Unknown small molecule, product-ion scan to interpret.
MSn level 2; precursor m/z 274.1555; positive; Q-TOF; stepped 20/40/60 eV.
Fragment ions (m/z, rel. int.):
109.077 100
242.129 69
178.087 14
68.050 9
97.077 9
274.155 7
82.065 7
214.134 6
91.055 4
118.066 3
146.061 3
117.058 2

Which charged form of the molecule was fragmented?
[M+H]+
Neutral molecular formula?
C15H19N3O2
Suggested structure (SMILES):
COC(=O)c1cc(NCc2cn(C)nc2C)ccc1C
